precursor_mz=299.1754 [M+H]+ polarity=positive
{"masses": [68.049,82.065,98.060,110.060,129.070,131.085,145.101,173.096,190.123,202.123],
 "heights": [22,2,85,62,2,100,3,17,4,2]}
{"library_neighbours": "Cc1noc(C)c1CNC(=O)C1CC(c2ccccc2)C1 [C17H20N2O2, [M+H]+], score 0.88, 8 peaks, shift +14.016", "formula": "C18H22N2O2", "fragments": "190.123 C12H16NO+, 173.096 C12H13O+, 131.085 C10H11+, 110.060 C6H8NO+, 98.060 C5H8NO+, 68.049 C4H6N+", "smiles": "Cc1noc(C)c1CNC(=O)CC1CCCc2ccccc21", "instrument": "Orbitrap ID-X", "collision_energy": "NCE 30"}
